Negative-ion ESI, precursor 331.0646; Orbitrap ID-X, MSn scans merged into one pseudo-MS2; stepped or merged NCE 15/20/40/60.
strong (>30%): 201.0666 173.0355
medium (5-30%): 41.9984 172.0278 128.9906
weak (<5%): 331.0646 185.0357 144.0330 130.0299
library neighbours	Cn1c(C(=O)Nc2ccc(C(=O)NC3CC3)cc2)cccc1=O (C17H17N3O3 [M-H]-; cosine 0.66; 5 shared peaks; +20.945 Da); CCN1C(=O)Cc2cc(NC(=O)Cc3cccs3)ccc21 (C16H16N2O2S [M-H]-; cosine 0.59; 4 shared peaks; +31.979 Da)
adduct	[M-H]-
formula	C17H14ClFN2O2
fragments	201.0666 C11H9N2O2-, 185.0357 C10H5N2O2-, 173.0355 C9H5N2O2-, 172.0278 C9H4N2O2-, 144.0330 C8H4N2O-, 128.9906 C6H3ClF-, 41.9984 CNO-
diagnostic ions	41.9984 = cyanate
smiles	CCN1C(=O)Cc2cc(NC(=O)c3c(F)cccc3Cl)ccc21
